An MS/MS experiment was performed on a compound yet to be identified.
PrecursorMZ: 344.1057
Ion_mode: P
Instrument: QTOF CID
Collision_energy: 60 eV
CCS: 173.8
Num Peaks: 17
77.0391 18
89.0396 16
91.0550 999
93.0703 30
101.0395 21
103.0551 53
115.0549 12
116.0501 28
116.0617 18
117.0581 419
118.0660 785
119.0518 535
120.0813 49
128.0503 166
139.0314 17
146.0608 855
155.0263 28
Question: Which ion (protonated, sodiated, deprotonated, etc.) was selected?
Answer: [M+H]+
Question: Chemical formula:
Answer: C19H18ClNO3
Question: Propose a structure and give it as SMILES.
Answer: CC(CC(=O)N1Cc2ccccc2C1)(C(=O)O)c1ccc(Cl)cc1
